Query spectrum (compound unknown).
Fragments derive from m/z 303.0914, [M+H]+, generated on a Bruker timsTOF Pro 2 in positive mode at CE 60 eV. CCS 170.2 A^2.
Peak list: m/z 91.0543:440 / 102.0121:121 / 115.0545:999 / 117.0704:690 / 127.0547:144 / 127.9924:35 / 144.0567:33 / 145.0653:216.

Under [M+H]+, neutral M equals 303.0914 - 1.0073 = 302.0841 Da.
Taking C14H14N4O2S from the 51 candidates at 10 ppm (+1.2 ppm error, RDBE 10).
With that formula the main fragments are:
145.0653 C10H9O+, loss of C4H6N4OS
127.9924 C3H2N3OS+, loss of C11H13NO
127.0547 C10H7+, loss of C4H8N4O2S
117.0704 C9H9+, loss of C5H6N4O2S
115.0545 C9H7+, loss of C5H8N4O2S
102.0121 C2H4N3S+, loss of C12H11NO2
91.0543 C7H7+, loss of C7H8N4O2S
Observed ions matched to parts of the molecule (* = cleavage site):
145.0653 *C(C)c1cc2ccccc2o1
127.9924 *C(=O)Nc1nncs1
102.0121 *Nc1nncs1
Answer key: 1-[1-(1-benzofuran-2-yl)ethyl]-1-methyl-3-(1,3,4-thiadiazol-2-yl)urea (C14H14N4O2S); SMILES CC(c1cc2ccccc2o1)N(C)C(=O)Nc1nncs1
